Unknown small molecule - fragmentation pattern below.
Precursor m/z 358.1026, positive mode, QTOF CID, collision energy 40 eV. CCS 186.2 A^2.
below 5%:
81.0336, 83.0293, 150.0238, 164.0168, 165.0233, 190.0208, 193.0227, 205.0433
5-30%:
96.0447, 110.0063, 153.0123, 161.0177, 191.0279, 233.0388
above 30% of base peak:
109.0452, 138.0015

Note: [M+H]+ assumed; M = 358.1026 - 1.0073 = 357.0953 Da.
Mass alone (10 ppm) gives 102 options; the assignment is C18H16FN3O2S, error +1.7 ppm, RDBE 12.
How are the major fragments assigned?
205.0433 C10H9N2OS+, loss of C8H8FNO
165.0233 C8H7NOS+, loss of C10H10FN2O
164.0168 C8H6NOS+, loss of C10H11FN2O
110.0063 C5H4NS+, loss of C13H13FN2O2
109.0452 C7H6F+, loss of C11H11N3O2S; fluorobenzyl
96.0447 C5H6NO+, loss of C13H11FN2OS
81.0336 C5H5O+, loss of C13H12FN3OS
Note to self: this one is n1oc(C)cc1CSc1ncccc1C(=O)NCc1ccc(F)cc1, C18H16FN3O2S.
